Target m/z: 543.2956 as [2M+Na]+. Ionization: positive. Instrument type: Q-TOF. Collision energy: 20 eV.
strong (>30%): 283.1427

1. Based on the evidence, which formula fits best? C15H20N2O2
2. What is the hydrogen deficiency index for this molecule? 7
